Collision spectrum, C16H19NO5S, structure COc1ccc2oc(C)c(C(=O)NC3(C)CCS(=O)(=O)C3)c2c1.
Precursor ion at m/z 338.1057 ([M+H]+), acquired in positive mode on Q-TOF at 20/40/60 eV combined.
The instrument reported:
189.055	100	C11H9O3+
174.032	12
161.060	6	C10H9O2+
146.037	2	C9H6O2+
133.066	6	C9H9O+
118.042	5	C8H6O+
90.047	2
